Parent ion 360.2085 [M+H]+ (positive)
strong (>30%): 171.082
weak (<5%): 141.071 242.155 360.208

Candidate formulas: C10H24F3N9O2 (+2.0 ppm), C23H25N3O (+4.1 ppm), C11H30ClN7O4 (-9.9 ppm); 40 CHNOPSFCl formulas within 10 ppm
Elemental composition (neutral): C23H25N3O
Translate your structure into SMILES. COc1ccc2ccccc2c1CNC(c1nc2ccccc2[nH]1)C(C)C
Instrument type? Bruker timsTOF Pro 2
Which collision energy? 20 eV
